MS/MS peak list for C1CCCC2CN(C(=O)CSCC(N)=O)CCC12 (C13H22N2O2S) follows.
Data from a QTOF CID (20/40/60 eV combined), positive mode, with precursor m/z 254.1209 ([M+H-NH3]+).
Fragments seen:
67.055	11
79.054	3
81.070	10
109.101	7
138.128	39
152.144	59
226.126	100
254.121	18
CCS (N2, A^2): 156.5
